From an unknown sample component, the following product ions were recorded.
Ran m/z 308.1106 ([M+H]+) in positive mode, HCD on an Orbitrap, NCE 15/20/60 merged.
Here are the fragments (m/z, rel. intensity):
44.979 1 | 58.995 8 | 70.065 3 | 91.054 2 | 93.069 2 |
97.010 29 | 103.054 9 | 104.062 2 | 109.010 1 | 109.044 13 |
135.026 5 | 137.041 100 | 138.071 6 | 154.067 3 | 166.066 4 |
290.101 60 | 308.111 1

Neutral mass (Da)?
307.1042
Parent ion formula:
C16H19FNO2S+
Which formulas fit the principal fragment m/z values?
290.101 C16H17FNOS+; 137.041 C8H9S+; 109.044 C7H6F+; 103.054 C8H7+; 97.010 C5H5S+
Annotation, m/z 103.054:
C8H7+
Loss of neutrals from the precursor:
H2O (water) to 290.101
Are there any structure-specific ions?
109.044 = fluorobenzyl, 91.054 = benzyl/tropylium
Suggest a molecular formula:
C16H18FNO2S
What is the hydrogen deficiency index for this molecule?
8
Which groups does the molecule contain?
amide, alcohol, benzene ring, thiophene, aryl fluoride
Canonical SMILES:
CC(O)(CNC(=O)Cc1ccc(F)cc1)Cc1ccsc1
